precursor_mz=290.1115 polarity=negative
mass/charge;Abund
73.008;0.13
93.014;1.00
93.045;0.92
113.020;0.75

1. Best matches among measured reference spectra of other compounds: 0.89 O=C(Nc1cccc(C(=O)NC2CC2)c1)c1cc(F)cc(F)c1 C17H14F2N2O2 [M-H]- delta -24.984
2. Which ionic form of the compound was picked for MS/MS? [M-H]-
3. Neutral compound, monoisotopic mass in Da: 291.1183
4. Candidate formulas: C15H15F2N3O (+1.6 ppm), C12H22ClN3OS (+5.4 ppm), C11H22N3O2PS (+6.0 ppm), C15H18FN3S (-6.1 ppm), C9H17F4N3O3 (-6.3 ppm); 24 CHNOPSFCl formulas within 10 ppm
5. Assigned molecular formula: C15H15F2N3O
6. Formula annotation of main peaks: 113.020 C6H3F2-, 93.045 C5H5N2-, 93.014 C6H2F-
7. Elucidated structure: CC(c1ccc(F)c(F)c1)N(C)C(=O)Nc1ccncc1
8. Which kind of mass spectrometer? Bruker timsTOF Pro 2
9. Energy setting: 60 eV
10. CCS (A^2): 187.9
